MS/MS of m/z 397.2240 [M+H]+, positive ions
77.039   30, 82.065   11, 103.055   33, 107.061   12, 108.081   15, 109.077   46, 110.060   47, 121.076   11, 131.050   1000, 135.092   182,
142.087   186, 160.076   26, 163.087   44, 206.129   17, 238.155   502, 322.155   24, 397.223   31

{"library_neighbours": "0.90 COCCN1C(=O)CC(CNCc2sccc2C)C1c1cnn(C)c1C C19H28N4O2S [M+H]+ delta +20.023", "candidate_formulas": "C15H34ClN6O2P (-0.5 ppm), C19H29FN4O4 (-1.4 ppm), C22H28N4O3 (+1.5 ppm), C14H29F5N4O3 (+1.9 ppm), C12H26F2N10O3 (+2.5 ppm); 62 CHNOPSFCl formulas within 10 ppm", "formula": "C22H28N4O3", "rdbe": "11", "smiles": "COCCN1C(=O)CC(CNCc2cc3ccccc3o2)C1c1cnn(C)c1C", "instrument": "Bruker timsTOF Pro 2", "collision_energy": "20/40/60 eV combined", "ccs": "199.2"}
